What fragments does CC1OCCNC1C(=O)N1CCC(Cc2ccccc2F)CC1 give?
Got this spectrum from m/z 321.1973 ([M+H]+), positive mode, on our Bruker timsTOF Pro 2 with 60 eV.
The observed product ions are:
67.042 <3>, 70.066 <5>, 72.081 <13>, 80.050 <9>, 82.066 <35>, 84.081 <3>, 100.076 <100>, 109.045 <44>, 135.061 <7>, 149.076 <4>, 194.134 <19>
CCS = 178.9
